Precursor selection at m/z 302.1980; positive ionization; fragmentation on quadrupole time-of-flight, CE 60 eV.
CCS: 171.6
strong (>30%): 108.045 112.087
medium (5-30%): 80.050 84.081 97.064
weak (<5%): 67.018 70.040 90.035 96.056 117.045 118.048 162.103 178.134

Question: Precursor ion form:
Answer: [M+H]+
Question: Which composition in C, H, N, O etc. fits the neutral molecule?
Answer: C16H23N5O
Question: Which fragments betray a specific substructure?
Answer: 84.081 = tetrahydropyridinium (piperidine type)
Question: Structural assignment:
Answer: Cc1[nH]ccc1C(=O)N1CCCCC1c1n[nH]c(C(C)C)n1
